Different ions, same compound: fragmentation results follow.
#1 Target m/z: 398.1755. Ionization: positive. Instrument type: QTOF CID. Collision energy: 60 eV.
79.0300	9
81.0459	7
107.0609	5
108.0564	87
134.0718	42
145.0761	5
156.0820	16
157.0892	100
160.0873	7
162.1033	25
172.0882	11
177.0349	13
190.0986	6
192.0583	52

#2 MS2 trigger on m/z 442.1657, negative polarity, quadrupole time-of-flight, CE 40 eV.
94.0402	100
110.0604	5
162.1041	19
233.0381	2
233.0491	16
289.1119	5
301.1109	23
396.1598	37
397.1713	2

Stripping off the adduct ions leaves 397.1682 from 398.1755 as [M+H]+; 397.1675 from 442.1657 as [M+HCOO]-.
From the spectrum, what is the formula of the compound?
C21H24ClN5O
Which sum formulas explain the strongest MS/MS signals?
from the [M+H]+ precursor, 192.0583 C11H11ClN+; 162.1033 C9H12N3+; 157.0892 C11H11N+; 134.0718 C7H8N3+; 108.0564 C5H6N3+
Top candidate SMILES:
c1(CCNC(=O)C2CCN(c3cnccn3)CC2)cn(C)c2cc(Cl)ccc12
Can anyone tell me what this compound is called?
N-[2-(6-chloro-1-methyl-1H-indol-3-yl)ethyl]-1-(pyrazin-2-yl)piperidine-4-carboxamide
